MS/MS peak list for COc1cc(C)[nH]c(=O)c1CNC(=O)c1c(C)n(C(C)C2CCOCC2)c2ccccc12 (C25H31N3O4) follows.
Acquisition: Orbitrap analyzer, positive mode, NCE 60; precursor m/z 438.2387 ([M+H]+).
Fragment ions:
270.1495	9
158.0599	100
152.0705	92
140.0704	8
122.0598	14
113.0958	15
95.0853	27
94.0648	21
83.0853	5
71.0489	8
69.0696	16
55.0541	7
